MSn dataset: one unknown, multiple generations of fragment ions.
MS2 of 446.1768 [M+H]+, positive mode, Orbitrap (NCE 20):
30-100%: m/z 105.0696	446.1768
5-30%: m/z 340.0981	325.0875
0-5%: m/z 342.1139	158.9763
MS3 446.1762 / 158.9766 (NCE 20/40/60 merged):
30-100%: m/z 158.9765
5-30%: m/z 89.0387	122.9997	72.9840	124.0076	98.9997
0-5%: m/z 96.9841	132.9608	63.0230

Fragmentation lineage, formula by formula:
C24H30Cl2N3O+, minus C17H25N3O gives C7H5Cl2+
{"formula": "C24H29Cl2N3O", "class": "Organoheterocyclic compounds > Azaspirodecane derivatives", "smiles": "Cc1ccc(CNC(=O)N2CCCC3(CCN(Cc4ccc(Cl)c(Cl)c4)C3)C2)cc1"}
